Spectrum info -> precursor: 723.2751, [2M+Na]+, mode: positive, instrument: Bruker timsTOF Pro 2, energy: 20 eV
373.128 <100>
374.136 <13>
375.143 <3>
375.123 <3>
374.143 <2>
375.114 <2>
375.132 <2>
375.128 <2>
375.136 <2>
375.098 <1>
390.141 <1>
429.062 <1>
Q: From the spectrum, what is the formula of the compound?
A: C16H22N4O3S
